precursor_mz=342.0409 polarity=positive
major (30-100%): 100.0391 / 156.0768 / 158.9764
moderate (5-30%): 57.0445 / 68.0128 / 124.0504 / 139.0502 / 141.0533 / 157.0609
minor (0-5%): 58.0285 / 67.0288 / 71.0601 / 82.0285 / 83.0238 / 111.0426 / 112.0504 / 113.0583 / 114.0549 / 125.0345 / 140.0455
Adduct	[M+H]+
Candidate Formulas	C14H13Cl2N3O3 (+0.7 ppm), C11H14Cl2FN3O4 (-2.7 ppm), C11H9FN5O5P (+3.2 ppm); 57 CHNOPSFCl formulas within 5 ppm
Formula	C14H13Cl2N3O3
Groups	amide; methoxy; benzene ring; pyrimidine; aryl chloride
Smiles	COc1cc(OC)nc(NC(=O)Cc2c(Cl)cccc2Cl)n1
Instrument	Orbitrap ID-X
Collision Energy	NCE 60%
